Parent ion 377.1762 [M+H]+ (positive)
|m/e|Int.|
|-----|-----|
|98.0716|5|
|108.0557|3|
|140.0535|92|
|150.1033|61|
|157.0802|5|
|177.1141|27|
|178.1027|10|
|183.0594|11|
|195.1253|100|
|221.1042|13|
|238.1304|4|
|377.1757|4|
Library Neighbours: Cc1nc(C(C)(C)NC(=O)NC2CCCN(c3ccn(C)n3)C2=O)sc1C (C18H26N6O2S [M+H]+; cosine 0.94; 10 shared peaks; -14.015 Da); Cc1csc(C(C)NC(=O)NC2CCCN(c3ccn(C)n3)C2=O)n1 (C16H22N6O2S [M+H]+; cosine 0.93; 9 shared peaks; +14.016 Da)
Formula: C17H24N6O2S
Groups: lactam; urea; pyrazole; thiazole
Name: 3-[2-(4-methyl-1,3-thiazol-2-yl)propan-2-yl]-1-[1-(1-methyl-1H-pyrazol-3-yl)-2-oxopiperidin-3-yl]urea
Smiles: Cc1csc(C(C)(C)NC(=O)NC2CCCN(c3ccn(C)n3)C2=O)n1
Instrument: Bruker timsTOF Pro 2
Collision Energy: stepped 20/40/60 eV
Ccs: 189.9
